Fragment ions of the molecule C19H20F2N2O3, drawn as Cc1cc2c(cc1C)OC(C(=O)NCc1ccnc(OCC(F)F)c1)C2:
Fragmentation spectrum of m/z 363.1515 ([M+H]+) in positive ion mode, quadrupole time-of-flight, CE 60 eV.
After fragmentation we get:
  78.035[25]
  80.050[19]
  91.055[42] (C7H7+)
  105.045[100] (C6H5N2+)
  115.055[19]
  116.062[15] (C9H8+)
  119.086[96] (C9H11+)
  123.056[54] (C6H7N2O+)
  133.040[26] (C7H5N2O+)
  145.065[24] (C10H9O+)
  147.075[24]
  151.051[15]
  160.057[14] (C7H8F2NO+)
  167.063[19]
  173.064[23] (C8H9F2NO+)
  187.068[59] (C8H9F2N2O+)
